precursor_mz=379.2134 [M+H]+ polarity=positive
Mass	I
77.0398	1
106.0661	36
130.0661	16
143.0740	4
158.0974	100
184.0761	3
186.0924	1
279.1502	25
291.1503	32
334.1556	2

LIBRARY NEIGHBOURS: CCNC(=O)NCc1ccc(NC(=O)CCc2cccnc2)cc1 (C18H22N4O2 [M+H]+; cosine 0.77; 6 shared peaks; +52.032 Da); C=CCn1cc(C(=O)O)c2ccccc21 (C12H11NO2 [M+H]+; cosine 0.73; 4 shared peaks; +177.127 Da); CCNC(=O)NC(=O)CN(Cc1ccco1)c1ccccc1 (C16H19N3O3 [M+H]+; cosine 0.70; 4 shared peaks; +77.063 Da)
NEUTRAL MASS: 378.2056
CANDIDATE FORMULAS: C22H26N4O2 (+1.4 ppm), C21H30O6 (+5.0 ppm), C11H26N10O5 (-7.0 ppm); 52 CHNOPSFCl formulas within 10 ppm
FORMULA: C22H26N4O2
SMILES: CCNC(=O)NCc1ccc(NC(=O)Cc2cn(CC)c3ccccc23)cc1
INSTRUMENT: Bruker timsTOF Pro 2
COLLISION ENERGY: stepped 20/40/60 eV
CCS: 204.8
